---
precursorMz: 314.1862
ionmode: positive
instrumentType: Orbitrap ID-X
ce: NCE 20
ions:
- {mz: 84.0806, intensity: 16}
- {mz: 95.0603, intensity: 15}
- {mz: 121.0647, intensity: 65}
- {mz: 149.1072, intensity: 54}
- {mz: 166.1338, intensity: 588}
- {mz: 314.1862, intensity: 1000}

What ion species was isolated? [M+H]+
Possible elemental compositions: C18H23N3O2 (-0.3 ppm), C10H27N5O4S (+1.8 ppm), C13H26F3N3S (-3.3 ppm); 13 CHNOPSFCl formulas within 5 ppm
Which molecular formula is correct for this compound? C18H23N3O2
Precursor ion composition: C18H24N3O2+
Exercise: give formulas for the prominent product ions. 166.1338 C9H16N3+, 149.1072 C9H13N2+, 121.0647 C8H9O+
Enter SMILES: COc1ccc(CC(=O)N2CCCC(c3cnn(C)c3)C2)cc1
